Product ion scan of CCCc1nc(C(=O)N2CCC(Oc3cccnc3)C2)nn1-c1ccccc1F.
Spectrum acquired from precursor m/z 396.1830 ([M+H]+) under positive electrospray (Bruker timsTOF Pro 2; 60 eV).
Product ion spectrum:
83.0302:22 95.0297:15 96.0450:37 123.0360:11 135.0360:100 163.0309:8 232.0887:41 250.0995:3
